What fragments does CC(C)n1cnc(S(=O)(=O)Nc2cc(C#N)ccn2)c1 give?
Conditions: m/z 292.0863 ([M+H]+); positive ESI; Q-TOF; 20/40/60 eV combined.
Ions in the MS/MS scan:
"m/z","intensidad"
"109.077","4"
"120.056","2"
"130.992","18"
"173.039","100"
"191.050","6"
"250.040","3"
"292.087","23"
CCS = 169.7
